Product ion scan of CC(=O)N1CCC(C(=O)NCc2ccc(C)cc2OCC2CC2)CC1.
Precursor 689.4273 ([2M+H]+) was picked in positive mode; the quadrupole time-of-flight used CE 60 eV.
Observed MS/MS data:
High (above 30% of base peak): 121.0655; 171.1136; 175.1124. Mid (5-30%): 105.0697; 112.0761; 133.0651; 147.0811; 154.0869; 225.1600; 291.1707. Low (below 5%): 119.0856; 126.0922; 183.1146; 345.2182.
CCS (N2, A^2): 275.2
